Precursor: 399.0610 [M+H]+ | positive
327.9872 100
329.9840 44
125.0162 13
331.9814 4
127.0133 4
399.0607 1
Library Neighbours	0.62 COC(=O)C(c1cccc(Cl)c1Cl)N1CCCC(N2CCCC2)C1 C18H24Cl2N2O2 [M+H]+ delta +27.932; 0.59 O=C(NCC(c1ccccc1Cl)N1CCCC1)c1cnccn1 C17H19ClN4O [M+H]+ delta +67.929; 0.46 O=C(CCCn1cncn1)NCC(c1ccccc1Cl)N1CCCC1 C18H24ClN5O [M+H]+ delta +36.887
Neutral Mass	398.0526
Formula	C17H19ClN2O3S2
Precursor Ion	C17H20ClN2O3S2+
Fragments	327.9872 C13H11ClNO3S2+
Smiles	C(c1ccccc1Cl)N(C)C(=O)c1sccc1S(=O)(=O)N1CCCC1
Instrument	Bruker timsTOF Pro 2
Collision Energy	20 eV
Ccs	183.0
